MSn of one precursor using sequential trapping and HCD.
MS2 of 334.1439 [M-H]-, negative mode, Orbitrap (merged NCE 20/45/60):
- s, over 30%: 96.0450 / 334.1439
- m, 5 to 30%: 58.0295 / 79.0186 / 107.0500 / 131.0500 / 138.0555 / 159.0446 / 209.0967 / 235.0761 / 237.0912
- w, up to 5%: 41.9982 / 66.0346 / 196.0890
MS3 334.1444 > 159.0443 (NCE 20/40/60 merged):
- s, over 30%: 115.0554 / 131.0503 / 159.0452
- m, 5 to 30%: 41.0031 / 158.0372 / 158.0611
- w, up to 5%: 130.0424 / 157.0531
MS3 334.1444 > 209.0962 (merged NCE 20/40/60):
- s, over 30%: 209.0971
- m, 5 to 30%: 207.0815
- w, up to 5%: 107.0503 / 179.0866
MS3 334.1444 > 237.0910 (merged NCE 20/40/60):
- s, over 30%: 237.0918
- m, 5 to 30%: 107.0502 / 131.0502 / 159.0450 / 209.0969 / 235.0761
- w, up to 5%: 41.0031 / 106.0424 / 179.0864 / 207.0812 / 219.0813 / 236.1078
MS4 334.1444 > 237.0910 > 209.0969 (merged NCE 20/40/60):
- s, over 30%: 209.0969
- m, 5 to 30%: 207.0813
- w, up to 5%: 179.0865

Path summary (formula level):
C21H20NO3- -(C11H13NO)-> C10H7O2-
C21H20NO3- -(C6H7NO2)-> C15H13O-
C21H20NO3- -(C5H7NO)-> C16H13O2- -(CO)-> C15H13O-
Top-ranked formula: C21H21NO3. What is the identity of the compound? N-(furan-2-ylmethyl)-3-(2-hydroxy-5-methylphenyl)-3-phenylpropanamide. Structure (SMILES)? Oc1ccc(C)cc1C(CC(=O)NCc1ccco1)c1ccccc1.
